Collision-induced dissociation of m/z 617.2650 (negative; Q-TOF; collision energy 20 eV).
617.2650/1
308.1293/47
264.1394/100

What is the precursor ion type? [2M-H]-. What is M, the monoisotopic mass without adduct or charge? 309.1365. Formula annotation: C19H19NO3. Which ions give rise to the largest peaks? 308.1293 C19H18NO3-, 264.1394 C18H18NO-. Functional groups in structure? carboxylic acid; amide; benzene ring. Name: 2-{3-[2-(3-cyclopropylphenyl)acetamido]phenyl}acetic acid. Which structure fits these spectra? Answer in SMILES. O=C(O)Cc1cccc(NC(=O)Cc2cccc(C3CC3)c2)c1.
